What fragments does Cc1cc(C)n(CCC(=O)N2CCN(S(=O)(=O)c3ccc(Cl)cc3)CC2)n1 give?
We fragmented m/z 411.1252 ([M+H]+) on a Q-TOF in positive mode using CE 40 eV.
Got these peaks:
97.076/100 [C5H9N2+] 109.076/4 [C6H9N2+] 151.087/70 [C8H11N2O+] 174.961/2 [C6H4ClO2S+] 261.046/22 [C10H14ClN2O2S+] 315.056/7 [C13H16ClN2O3S+]
CCS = 189.7
